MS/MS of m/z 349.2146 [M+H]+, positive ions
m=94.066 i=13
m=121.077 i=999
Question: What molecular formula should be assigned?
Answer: C20H24N6
Question: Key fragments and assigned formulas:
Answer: 121.077 C7H9N2+
Question: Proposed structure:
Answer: c1ccc(-c2n[nH]c(C3CCN(Cc4cnn5c4CCC5)CC3)n2)cc1
Question: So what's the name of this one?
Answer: 4-(3-phenyl-1H-1,2,4-triazol-5-yl)-1-({4H,5H,6H-pyrrolo[1,2-b]pyrazol-3-yl}methyl)piperidine
Question: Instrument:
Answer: Bruker timsTOF Pro 2
Question: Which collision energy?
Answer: 40 eV
Question: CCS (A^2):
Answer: 184.5
